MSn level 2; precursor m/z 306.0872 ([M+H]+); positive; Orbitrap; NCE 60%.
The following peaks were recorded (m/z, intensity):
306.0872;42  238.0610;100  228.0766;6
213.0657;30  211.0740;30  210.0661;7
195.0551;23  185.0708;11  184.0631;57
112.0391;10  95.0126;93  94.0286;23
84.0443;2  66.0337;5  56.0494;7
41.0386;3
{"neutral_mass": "305.0800", "precursor_ion": "C17H12N3O3+", "fragments": "238.0610 C13H8N3O2+; 211.0740 C12H9N3O+; 210.0661 C12H8N3O+; 195.0551 C12H7N2O+; 112.0391 C5H6NO2+; 95.0126 C5H3O2+; 94.0286 C5H4NO+; 66.0337 C4H4N+", "formula": "C17H11N3O3", "rdbe": "14", "groups": "amide; benzene ring; pyridine; furan", "smiles": "O=C(Nc1cccc(-c2nc3ncccc3o2)c1)c1ccco1"}
